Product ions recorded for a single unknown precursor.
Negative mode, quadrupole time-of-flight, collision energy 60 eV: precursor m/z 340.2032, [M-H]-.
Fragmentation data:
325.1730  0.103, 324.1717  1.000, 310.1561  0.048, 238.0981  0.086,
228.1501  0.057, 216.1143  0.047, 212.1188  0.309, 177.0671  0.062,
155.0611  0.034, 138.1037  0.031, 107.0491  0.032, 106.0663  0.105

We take [M-H]-, so the intact neutral weighs 340.2032 + 1.0073 = 341.2105 Da.
The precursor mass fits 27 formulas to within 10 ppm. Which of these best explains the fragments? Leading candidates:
C11H29FN7O2P +0.1 ppm, 83%
C20H27N3O2 +0.4 ppm, 95%
C10H25F2N9O2 +1.6 ppm, 86%
C12H31N5O4S +2.3 ppm, 80%
In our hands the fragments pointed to C20H27N3O2: +0.4 ppm, RDBE 9.
Annotated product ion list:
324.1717 C19H22N3O2-, loss of CH4
310.1561 C18H20N3O2-, loss of C2H6
238.0981 C14H12N3O-, loss of C6H14O
228.1501 C14H18N3-, loss of C6H8O2
216.1143 C12H14N3O-, loss of C8H12O
212.1188 C13H14N3-, loss of C7H12O2
177.0671 C9H9N2O2-, loss of C11H17N
155.0611 C10H7N2-, loss of C10H19NO2
106.0663 C7H8N-, loss of C13H18N2O2
Substructures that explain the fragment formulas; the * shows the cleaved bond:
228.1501 *Nc1cc(C(C)(C)C)nn1-c1cccc(C)c1
155.0611 *c1cc(*)n(-c2cccc(C)c2)n1
Record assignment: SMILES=Cc1cccc(-n2nc(C(C)(C)C)cc2NC(=O)C2CCOCC2)c1; formula=C20H27N3O2
